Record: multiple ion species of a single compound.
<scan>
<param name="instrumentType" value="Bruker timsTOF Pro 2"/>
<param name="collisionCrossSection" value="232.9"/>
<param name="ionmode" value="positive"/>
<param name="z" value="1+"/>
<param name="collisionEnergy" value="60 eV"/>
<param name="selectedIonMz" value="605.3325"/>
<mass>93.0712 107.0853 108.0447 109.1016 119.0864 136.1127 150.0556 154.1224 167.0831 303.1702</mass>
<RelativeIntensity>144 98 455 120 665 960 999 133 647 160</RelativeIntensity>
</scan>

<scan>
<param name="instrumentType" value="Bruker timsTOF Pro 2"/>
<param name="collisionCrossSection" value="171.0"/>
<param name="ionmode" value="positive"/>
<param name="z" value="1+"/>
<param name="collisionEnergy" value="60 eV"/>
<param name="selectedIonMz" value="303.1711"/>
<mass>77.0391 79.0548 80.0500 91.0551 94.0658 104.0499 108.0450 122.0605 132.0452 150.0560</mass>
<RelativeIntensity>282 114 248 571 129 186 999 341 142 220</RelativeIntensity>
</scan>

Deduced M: 302.1626 from 605.3325 as [2M+H]+; 302.1638 from 303.1711 as [M+H]+.
FORMULA: C17H22N2O3
FRAGMENTS: from the [2M+H]+ precursor, 167.0831 C8H11N2O2+; 150.0556 C8H8NO2+; 136.1127 C9H14N+; 119.0864 C9H11+; 108.0447 C6H6NO+
SMILES: O=C(CCc1ccc(=O)[nH]c1)NCC12CC1COC21CCC1
